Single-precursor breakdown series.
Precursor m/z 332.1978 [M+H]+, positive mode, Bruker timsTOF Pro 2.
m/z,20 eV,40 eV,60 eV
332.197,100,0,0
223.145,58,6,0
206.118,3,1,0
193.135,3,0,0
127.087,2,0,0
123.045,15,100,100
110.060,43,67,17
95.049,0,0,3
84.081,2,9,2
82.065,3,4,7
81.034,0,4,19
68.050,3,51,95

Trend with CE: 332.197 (C18H26N3O3+) dominant early, 123.045 (C7H7O2+) dominant late.
fragments: 223.145 C12H19N2O2+, 123.045 C7H7O2+, 110.060 C6H8NO+, 81.034 C5H5O+, 68.050 C4H6N+
formula: C18H25N3O3
smiles: Cc1cc(C(=O)NC2CCN(Cc3c(C)noc3C)CC2)c(C)o1
name: N-{1-[(3,5-dimethyl-1,2-oxazol-4-yl)methyl]piperidin-4-yl}-2,5-dimethylfuran-3-carboxamide
